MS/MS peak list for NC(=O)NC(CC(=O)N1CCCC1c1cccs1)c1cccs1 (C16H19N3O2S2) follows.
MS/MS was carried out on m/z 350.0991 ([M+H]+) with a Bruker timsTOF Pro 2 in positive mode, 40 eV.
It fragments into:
97.0113=0.11 C5H5S+
103.0551=0.08
135.0275=0.09 C8H7S+
137.0062=0.10 C7H5OS+
137.0427=1.00 C8H9S+
152.0537=0.30 C8H10NS+
178.9994=0.12
180.0483=0.15 C9H10NOS+
CCS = 178.8
